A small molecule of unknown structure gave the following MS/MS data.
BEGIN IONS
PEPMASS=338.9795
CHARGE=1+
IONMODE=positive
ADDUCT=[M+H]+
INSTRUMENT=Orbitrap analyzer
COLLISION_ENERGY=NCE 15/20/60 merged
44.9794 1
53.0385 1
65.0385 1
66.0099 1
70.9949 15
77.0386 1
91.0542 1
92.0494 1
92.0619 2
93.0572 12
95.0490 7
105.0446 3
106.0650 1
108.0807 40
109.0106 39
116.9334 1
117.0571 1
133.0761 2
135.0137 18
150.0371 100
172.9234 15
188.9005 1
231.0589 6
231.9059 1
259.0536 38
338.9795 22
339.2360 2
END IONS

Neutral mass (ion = [M+H]+): 338.9795 - 1.0073 = 337.9722 Da.
Elemental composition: C13H11BrN2O2S, -0.7 ppm, RDBE 9.
Sub-formulas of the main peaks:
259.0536 C13H11N2O2S+, loss of hydrogen bromide (BrH)
231.0589 C12H11N2OS+, loss of CHBrO
172.9234 C5H2BrO2+, loss of C8H10N2S
150.0371 C8H8NS+, loss of C5H4BrNO2
135.0137 C7H5NS+, loss of C6H7BrNO2
108.0807 C7H10N+, loss of C6H2BrNO2S
93.0572 C6H7N+, loss of C7H5BrNO2S
Conclusion: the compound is CN(C(=S)NC(=O)c1ccc(Br)o1)c1ccccc1, formula C13H11BrN2O2S.
